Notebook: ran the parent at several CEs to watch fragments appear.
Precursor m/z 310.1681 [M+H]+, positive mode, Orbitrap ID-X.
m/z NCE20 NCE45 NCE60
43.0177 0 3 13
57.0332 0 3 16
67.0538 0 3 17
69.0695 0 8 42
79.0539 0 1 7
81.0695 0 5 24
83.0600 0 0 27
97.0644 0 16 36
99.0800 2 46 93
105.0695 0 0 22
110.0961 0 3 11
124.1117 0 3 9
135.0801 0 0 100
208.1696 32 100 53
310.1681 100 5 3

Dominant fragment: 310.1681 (C16H25ClN3O+) at low energy, 135.0801 (C9H11O+) at high energy.
Formula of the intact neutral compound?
C16H24ClN3O
Deduced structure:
Clc1cnn(C2CC3CCC(C2)N3CC2CCOCC2)c1
